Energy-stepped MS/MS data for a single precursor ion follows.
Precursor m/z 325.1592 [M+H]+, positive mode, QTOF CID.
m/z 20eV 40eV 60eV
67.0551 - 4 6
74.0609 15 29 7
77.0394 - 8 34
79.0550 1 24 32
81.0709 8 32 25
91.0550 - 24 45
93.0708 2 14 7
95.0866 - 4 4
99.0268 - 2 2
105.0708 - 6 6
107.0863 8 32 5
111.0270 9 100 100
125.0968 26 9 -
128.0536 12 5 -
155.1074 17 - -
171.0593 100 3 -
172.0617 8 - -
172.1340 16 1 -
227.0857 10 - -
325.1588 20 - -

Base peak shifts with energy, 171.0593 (C7H11N2OS+) first, then 111.0270 (C6H7S+) at the top of the ramp.
{"formula": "C16H24N2O3S", "smiles": "O=C(NCCc1ccsc1)NC1CCOC2(CCOCC2)C1", "name": "1-{1,9-dioxaspiro[5.5]undecan-4-yl}-3-[2-(thiophen-3-yl)ethyl]urea"}
